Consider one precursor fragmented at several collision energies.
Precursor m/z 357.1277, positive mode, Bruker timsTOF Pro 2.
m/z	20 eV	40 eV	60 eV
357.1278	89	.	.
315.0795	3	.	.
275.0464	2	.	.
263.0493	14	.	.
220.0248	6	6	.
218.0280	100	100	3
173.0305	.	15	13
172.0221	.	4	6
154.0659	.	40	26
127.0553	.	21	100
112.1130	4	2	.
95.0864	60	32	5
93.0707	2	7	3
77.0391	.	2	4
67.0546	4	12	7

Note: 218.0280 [C11H8NO2S+] is the top peak at low CE, replaced by 127.0553 [C10H7+] once the energy is high.
adduct	[M+H]+
formula	C19H20N2O3S
smiles	O=C(CN1c2cccc3cccc(c23)S1(=O)=O)NC(C1CC1)C1CC1
